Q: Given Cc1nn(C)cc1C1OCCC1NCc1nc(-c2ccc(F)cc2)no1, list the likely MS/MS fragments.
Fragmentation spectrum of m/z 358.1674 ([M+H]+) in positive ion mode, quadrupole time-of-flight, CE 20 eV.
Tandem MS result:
strong (>30%): 340.157 328.157 358.168 165.104 176.119 164.119 194.129
medium (5-30%): 163.111 262.099 137.071 174.103 147.092 109.076 181.121 97.076 98.060
CCS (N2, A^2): 176.6
